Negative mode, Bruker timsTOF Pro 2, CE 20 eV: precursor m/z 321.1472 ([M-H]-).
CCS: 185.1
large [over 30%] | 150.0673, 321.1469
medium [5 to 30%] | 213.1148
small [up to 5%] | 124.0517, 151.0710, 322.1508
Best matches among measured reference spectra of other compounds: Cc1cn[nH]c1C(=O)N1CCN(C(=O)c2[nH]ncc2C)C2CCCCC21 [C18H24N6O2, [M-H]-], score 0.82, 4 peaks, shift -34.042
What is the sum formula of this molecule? C17H18N6O
MS2 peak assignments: 213.1148 C12H13N4-, 150.0673 C7H8N3O-
What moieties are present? amide; benzene ring; pyrazole
Annotated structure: Cc1cc(C(=O)N2CCn3c(Cc4ccccc4)nnc3C2)[nH]n1
